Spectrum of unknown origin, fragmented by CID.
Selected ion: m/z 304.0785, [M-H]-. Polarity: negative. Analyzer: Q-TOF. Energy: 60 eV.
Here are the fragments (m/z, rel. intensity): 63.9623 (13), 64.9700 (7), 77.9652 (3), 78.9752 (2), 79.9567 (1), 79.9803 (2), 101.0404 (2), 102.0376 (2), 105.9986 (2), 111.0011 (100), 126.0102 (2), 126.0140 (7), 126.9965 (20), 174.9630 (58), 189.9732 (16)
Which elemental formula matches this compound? C13H20ClNO3S
Top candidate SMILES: CC(C)(C)C(CCO)NS(=O)(=O)c1cccc(Cl)c1
